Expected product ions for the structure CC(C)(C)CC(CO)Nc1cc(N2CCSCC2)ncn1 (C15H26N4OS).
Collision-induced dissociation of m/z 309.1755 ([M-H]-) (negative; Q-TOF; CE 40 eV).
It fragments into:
219.1617 100 C12H19N4-
135.0672 57 C6H7N4-
249.1715 16 C13H21N4O-
247.1556 15 C13H19N4O-
195.0706 6 C8H11N4S-
192.1499 5 C11H18N3-
120.0569 3 C6H6N3-
